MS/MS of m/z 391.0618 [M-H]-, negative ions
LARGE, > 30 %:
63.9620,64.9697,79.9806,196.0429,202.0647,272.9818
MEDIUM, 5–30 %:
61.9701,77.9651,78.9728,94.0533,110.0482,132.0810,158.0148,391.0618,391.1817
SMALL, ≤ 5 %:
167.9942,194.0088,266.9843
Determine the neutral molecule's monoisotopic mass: 392.0687
Provide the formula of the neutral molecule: C18H20N2O2S3
Interpreted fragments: 272.9818 C9H9N2O2S3-; 196.0429 C9H10NO2S-; 132.0810 C9H10N-; 79.9806 H2NO2S-; 78.9728 HNO2S-; 64.9697 HO2S-; 63.9620 O2S-; 61.9701 NOS-
Functional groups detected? sulfonamide; benzene ring; thiophene; thiazole
Report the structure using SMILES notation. Cc1ccc(C)c(CNS(=O)(=O)c2cc(-c3csc(C)n3)sc2C)c1
What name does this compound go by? N-[(2,5-dimethylphenyl)methyl]-2-methyl-5-(2-methyl-1,3-thiazol-4-yl)thiophene-3-sulfonamide
Instrument: Orbitrap ID-X, MSn scans merged into one pseudo-MS2
Collision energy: stepped or merged NCE 20/30/40/60
